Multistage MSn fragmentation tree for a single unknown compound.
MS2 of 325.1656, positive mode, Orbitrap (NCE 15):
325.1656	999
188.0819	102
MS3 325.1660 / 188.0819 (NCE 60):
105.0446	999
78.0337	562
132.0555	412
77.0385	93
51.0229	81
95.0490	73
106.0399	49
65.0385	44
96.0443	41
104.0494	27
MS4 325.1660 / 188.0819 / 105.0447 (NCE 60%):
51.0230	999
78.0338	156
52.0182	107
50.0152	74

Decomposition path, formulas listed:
C18H21N4O2+, minus C8H11NO gives C10H10N3O+
adduct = [M+H]+
formula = C18H20N4O2
smiles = CCOc1cccc(NC(=O)c2cc3cnn(CC)c3nc2C)c1
